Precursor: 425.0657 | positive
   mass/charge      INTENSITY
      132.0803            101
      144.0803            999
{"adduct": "[M+H]+", "formula": "C18H20N2O4S3", "precursor_ion": "C18H21N2O4S3+", "groups": "sulfone; secondary amine; benzene ring; indole; thiophene", "smiles": "O=S1(=O)CC(NCCc2c[nH]c3ccccc23)C(S(=O)(=O)c2cccs2)C1", "instrument": "Orbitrap ID-X", "collision_energy": "20% (normalized)"}
